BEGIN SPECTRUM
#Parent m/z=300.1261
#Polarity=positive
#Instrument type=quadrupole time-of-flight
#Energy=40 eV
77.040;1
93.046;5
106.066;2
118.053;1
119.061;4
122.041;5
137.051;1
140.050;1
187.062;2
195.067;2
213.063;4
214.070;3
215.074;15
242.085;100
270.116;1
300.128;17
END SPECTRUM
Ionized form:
[M+H]+
Which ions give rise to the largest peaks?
242.085 C12H9FN5+; 215.074 C11H8FN4+
Interpret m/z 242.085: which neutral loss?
C3H6O
Which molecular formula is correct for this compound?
C15H14FN5O
Identify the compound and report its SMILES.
C(O)C1CN(c2ccc3nnc(-c4ccccc4F)n3n2)C1
